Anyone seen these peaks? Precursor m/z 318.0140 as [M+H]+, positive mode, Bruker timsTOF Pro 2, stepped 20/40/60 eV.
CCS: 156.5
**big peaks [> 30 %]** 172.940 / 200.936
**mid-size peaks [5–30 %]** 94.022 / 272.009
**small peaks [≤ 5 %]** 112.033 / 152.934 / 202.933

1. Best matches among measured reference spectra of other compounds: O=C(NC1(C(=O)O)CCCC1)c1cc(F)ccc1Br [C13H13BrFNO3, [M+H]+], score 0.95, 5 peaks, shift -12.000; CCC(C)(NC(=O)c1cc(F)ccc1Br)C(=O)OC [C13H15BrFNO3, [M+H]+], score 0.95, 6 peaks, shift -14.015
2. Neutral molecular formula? C12H13BrFNO3
3. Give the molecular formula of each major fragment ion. 272.009 C11H12BrFNO+; 200.936 C7H3BrFO+; 172.940 C6H3BrF+; 94.022 C6H3F+
4. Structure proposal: CC(C)C(NC(=O)c1cc(F)ccc1Br)C(=O)O
5. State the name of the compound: (2R)-2-[(2-bromo-5-fluorophenyl)formamido]-3-methylbutanoic acid
